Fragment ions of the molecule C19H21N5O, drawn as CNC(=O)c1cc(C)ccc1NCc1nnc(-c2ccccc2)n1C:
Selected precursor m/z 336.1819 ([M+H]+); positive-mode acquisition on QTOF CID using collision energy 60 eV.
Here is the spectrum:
S, 30-100%: 91.055 [C7H7+]	118.066 [C8H8N+]	146.061 [C9H8NO+]	160.088 [C9H10N3+] | M, 5-30%: 77.039 [C6H5+]	116.050 [C8H6N+]	119.050 [C8H7O+]
Collision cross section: 185.3
